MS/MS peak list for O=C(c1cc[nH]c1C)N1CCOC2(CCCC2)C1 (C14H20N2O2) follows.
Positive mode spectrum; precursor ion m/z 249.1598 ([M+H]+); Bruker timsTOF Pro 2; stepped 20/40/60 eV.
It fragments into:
(108.045 1000) / (249.160 254) / (142.123 151) /
(80.050 60) / (81.070 44) / (79.054 32) /
(94.065 31)
CCS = 156.3
